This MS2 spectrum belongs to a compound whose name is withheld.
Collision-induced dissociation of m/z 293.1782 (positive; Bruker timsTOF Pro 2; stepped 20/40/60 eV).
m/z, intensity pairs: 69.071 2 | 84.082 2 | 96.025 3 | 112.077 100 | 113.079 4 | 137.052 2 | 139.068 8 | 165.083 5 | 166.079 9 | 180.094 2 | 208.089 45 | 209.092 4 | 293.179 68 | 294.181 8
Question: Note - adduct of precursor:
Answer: [M+H]+
Question: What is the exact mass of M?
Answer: 292.1699
Question: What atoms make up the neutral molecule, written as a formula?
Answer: C15H21FN4O
Question: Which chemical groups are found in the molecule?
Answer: urea, pyridine, piperidine, piperazine, aryl fluoride
Question: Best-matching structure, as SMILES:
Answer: O=C(N1CCCCC1)N1CCN(c2ncccc2F)CC1
